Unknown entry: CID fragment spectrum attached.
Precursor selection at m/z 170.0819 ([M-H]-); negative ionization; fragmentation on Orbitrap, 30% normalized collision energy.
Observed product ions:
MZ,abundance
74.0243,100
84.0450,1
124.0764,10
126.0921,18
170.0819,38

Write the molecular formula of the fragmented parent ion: C8H12NO3-
Identify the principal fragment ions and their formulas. 126.0921 C7H12NO-; 124.0764 C7H10NO-; 74.0243 C2H4NO2-
Neutral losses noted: CO2 (carbon dioxide) to 126.0921, CH2O2 (formic acid (or H2O + CO)) to 124.0764
Assigned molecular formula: C8H13NO3
What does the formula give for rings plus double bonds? 3
Any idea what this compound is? 2-(cyclopentylformamido)acetic acid
Structure, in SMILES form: O=C(O)CNC(=O)C1CCCC1
